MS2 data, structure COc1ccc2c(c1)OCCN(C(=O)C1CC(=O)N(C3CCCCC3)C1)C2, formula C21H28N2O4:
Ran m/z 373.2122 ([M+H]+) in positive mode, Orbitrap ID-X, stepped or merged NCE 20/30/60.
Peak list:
| M/Z | Intensity |
| --- | --- |
| 55.054 | 148 |
| 81.045 | 58 |
| 83.085 | 202 |
| 98.060 | 60 |
| 110.096 | 58 |
| 112.112 | 999 |
| 126.055 | 343 |
| 137.060 | 306 |
| 137.107 | 44 |
| 155.081 | 287 |
| 192.102 | 68 |
| 235.144 | 75 |
| 237.160 | 328 |
| 262.108 | 259 |
| 291.134 | 64 |
| 373.212 | 164 |
